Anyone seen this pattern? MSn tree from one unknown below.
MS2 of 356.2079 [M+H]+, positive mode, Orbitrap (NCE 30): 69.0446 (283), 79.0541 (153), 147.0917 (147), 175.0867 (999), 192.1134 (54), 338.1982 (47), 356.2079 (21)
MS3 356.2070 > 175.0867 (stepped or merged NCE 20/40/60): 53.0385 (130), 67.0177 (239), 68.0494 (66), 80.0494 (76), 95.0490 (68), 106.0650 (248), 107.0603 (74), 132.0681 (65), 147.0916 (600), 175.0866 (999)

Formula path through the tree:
C19H26N5O2+ -(C9H15N3O)-> C10H11N2O+
{"formula": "C19H25N5O2", "smiles": "Cc1nc(C2CC2)nc(C)c1C(=O)NC1CC(Cn2cccn2)CC1O"}
